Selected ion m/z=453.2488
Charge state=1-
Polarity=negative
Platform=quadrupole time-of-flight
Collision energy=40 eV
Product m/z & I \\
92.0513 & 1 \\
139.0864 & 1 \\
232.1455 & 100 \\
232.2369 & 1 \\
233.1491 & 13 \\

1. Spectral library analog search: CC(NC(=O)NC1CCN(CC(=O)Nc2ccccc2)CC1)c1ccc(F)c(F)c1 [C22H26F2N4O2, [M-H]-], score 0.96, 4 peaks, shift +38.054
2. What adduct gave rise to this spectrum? [M+HCOO]-
3. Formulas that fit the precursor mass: C21H35F3O4 (+4.5 ppm), C24H32N4O2 (-4.7 ppm), C18H38Cl2N6 (-7.1 ppm), C20H33FN6S (+8.5 ppm); 48 CHNOPSFCl formulas within 10 ppm
4. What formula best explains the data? C24H32N4O2
5. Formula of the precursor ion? C25H33N4O4-
6. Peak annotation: 232.1455 C13H18N3O-
7. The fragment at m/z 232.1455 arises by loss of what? C12H15NO3
8. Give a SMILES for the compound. CC(C)C(NC(=O)NC1CCN(CC(=O)Nc2ccccc2)CC1)c1ccccc1
